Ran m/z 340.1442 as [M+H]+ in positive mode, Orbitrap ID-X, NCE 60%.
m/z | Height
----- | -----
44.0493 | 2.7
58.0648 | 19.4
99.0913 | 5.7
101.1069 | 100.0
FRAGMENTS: 101.1069 C5H13N2+; 99.0913 C5H11N2+; 58.0648 C3H8N+
FORMULA: C14H21N5O3S
GROUPS: tertiary amine; aniline nitrogen; sulfonamide; urea; benzene ring; piperazine
SMILES: CN1CCN(C(=O)Nc2ccc3c(c2)N(C)S(=O)(=O)N3C)CC1
